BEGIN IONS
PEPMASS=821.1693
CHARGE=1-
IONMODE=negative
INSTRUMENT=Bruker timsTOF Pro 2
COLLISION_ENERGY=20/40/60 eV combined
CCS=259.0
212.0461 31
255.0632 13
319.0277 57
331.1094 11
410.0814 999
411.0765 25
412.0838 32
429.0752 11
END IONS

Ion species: [2M-H]-
Predicted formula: C20H17N3O5S
Formula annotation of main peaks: 410.0814 C20H16N3O5S-
What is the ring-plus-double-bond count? 14
Structure, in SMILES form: Cc1oc(S(N)(=O)=O)cc1-c1nc(-c2ccccc2OCc2ccccc2)no1
